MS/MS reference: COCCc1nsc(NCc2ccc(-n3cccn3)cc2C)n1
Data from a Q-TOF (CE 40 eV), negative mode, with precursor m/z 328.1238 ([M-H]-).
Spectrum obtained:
(212.099,22)
(211.100,305)
(158.039,721)
(126.012,192)
(116.017,991)
(83.992,1000)
